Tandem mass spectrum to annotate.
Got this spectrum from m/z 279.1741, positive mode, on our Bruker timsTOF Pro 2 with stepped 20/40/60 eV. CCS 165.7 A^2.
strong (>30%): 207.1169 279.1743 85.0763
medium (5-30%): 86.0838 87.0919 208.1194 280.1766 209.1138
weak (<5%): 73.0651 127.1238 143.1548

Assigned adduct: [M+H]+. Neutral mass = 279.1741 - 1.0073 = 278.1668 Da.
Within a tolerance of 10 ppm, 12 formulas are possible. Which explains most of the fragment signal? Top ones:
C10H20F2N6O +0.6 ppm, 87%
C12H26N2O3S +1.5 ppm, 87%
C13H19FN6 +4.7 ppm, 87%
Spectrum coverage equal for C12H26N2O3S and C13H19FN6. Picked C12H26N2O3S, +1.5 ppm, RDBE 1.
MS2 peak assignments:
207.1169 C8H19N2O2S+, loss of C4H8O
87.0919 C4H11N2+, loss of C8H16O3S
86.0838 C4H10N2+, loss of C8H17O3S
85.0763 C4H9N2+, loss of C8H18O3S
Here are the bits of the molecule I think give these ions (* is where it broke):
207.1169 *N1CCN(S(=O)(=O)CCCC)CC1
87.0919 *N1CCN(*)CC1
86.0838 *N1CCN(*)CC1
85.0763 *N1CCN(*)CC1
Verdict: 2-[4-(butane-1-sulfonyl)piperazin-1-yl]-2-methylpropan-1-ol, formula C12H26N2O3S, SMILES C(CC)CS(=O)(=O)N1CCN(C(C)(C)CO)CC1.
